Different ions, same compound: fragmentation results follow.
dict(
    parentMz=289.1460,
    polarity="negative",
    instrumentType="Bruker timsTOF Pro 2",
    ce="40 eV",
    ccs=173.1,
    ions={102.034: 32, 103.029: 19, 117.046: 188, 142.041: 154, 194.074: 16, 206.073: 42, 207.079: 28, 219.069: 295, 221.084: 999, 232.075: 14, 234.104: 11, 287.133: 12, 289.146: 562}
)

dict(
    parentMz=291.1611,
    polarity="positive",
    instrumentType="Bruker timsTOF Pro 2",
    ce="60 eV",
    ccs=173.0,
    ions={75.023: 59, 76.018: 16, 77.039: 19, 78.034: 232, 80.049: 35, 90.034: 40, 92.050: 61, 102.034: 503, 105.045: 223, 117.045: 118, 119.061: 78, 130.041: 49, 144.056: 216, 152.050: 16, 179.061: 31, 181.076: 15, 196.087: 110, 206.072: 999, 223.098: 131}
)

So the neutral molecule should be 290.1533 from 289.1460 as [M-H]-; 290.1538 from 291.1611 as [M+H]+.
FORMULA: C18H18N4
FRAGMENTS: from the [M-H]- precursor, 221.084 C13H9N4-; 219.069 C13H7N4-; 206.073 C13H8N3-; 142.041 C8H4N3-
SMILES: c1cncc(-c2nc(NC3CCCC3)c3ccccc3n2)c1
NAME: N-cyclopentyl-2-(pyridin-3-yl)quinazolin-4-amine
